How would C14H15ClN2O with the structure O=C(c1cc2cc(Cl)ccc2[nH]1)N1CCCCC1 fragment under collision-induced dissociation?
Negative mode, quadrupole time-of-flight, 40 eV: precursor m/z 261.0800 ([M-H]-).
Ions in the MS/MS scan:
mass/charge:
114.0347 115.0317 149.0032 150.0112 189.0346 197.1074 225.1049 233.0861 261.0812
I(rel):
14 3 37 100 5 3 21 4 85
Ion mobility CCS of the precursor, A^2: 162.1
